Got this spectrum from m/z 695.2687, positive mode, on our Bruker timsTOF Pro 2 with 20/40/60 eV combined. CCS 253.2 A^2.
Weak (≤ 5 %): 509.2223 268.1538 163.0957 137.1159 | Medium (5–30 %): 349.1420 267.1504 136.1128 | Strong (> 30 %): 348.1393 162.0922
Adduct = [2M+H]+
Formula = C17H21N3O3S
Fragments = 267.1504 C17H19N2O+; 162.0922 C10H12NO+; 136.1128 C9H14N+
Name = 1-cyclopropyl-2,5-dimethyl-N-[4-(sulfamoylmethyl)phenyl]-1H-pyrrole-3-carboxamide
Smiles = Cc1cc(C(=O)Nc2ccc(CS(N)(=O)=O)cc2)c(C)n1C1CC1
